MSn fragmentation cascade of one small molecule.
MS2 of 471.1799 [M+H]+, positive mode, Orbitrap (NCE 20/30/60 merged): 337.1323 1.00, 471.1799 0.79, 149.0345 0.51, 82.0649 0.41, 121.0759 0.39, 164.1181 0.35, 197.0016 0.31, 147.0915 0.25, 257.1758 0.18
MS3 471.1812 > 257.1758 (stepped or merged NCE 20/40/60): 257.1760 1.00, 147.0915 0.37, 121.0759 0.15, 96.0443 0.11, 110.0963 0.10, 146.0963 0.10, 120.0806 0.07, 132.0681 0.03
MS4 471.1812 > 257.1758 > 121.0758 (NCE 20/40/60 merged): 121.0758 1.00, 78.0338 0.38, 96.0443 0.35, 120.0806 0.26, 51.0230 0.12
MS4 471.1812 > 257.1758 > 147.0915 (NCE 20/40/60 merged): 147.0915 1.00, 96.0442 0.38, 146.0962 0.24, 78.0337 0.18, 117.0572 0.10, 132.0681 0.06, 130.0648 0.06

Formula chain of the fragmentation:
C22H27N6O4S+ -(C7H6N2O4S)-> C15H21N4+ -(C8H12N2)-> C7H9N2+
C22H27N6O4S+ -(C7H6N2O4S)-> C15H21N4+ -(C6H10N2)-> C9H11N2+
Formula: C22H26N6O4S
Smiles: O=C(C1CCN(S(=O)(=O)c2ccc(-c3ccn[nH]3)o2)CC1)N1CCN(c2ccccn2)CC1
Name: 1-(1-{[5-(1H-PYRAZOL-5-YL)FURAN-2-YL]SULFONYL}PIPERIDINE-4-CARBONYL)-4-(PYRIDIN-2-YL)PIPERAZINE
